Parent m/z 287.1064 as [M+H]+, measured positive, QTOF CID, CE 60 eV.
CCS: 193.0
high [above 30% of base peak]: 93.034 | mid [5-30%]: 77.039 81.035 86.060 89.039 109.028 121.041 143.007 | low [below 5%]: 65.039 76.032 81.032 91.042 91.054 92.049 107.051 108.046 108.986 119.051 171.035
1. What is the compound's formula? C12H18N2O4S
2. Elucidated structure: NCCOc1ccc(S(=O)(=O)N2CCOCC2)cc1
